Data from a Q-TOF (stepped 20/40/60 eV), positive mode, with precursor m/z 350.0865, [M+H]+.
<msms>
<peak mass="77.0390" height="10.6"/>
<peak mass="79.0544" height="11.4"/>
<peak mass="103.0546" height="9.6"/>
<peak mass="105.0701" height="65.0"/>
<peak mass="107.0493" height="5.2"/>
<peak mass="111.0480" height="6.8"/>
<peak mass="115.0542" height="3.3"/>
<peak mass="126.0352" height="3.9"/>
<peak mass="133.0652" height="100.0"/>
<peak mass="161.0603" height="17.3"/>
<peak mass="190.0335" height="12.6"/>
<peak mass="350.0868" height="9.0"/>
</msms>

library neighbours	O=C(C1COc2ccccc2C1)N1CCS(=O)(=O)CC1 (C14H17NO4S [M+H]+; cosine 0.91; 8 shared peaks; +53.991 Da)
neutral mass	349.0784
candidate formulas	C15H10F3N5O2 (+1.6 ppm), C17H16FNO4S (+2.3 ppm), C12H14ClF6N3 (+3.4 ppm), C17H17ClFN3S (-6.7 ppm), C12H19N3O5S2 (+7.5 ppm); 99 CHNOPSFCl formulas within 10 ppm
formula	C17H16FNO4S
fragments	190.0335 C7H9FNO2S+, 133.0652 C9H9O+, 105.0701 C8H9+, 79.0544 C6H7+, 77.0390 C6H5+
smiles	CS(=O)(=O)c1ccc(NC(=O)C2COc3ccccc3C2)cc1F
